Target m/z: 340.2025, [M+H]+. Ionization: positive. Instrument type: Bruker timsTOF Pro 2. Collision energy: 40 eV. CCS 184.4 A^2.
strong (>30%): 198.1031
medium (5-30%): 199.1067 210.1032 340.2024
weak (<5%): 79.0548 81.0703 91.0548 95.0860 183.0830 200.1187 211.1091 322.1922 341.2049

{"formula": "C20H25N3O2", "smiles": "Cc1cc(C)c2ncc(C#N)c(NCC3(CCO)CCOCC3)c2c1"}
